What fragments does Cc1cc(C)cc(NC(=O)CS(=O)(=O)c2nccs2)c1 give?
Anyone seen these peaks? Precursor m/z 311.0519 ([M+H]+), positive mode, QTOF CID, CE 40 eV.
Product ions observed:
strong (>30%): 122.0971 [C8H12N+] 147.9528 [C3H2NO2S2+] 189.9634 [C5H4NO3S2+]
medium (5-30%): 83.9911 [C3H2NS+] 105.0707 [C8H9+] 107.0736 [C7H9N+] 126.0015 145.0892 [C10H11N+]
CCS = 169.4
